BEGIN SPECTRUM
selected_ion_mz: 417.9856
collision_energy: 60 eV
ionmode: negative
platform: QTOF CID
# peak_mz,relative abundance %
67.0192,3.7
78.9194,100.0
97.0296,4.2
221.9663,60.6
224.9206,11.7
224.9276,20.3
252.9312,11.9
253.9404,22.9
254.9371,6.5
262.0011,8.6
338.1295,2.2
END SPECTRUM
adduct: [M-H]-
formula: C17H14BrN3O3S
smiles: C=CCn1c(SCc2cc(=O)c(O)co2)nnc1-c1ccc(Br)cc1
